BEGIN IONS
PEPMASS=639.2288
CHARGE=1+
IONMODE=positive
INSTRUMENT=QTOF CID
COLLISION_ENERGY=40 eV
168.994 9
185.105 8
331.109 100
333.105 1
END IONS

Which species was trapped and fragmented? [2M+Na]+. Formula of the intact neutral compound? C15H20N2O3S. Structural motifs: amide, sulfone, aniline nitrogen, benzene ring. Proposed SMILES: CN1CCN(C(=O)CS(=O)(=O)C2CC2)Cc2ccccc21. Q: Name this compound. 2-(cyclopropanesulfonyl)-1-(1-methyl-2,3,4,5-tetrahydro-1H-1,4-benzodiazepin-4-yl)ethan-1-one.
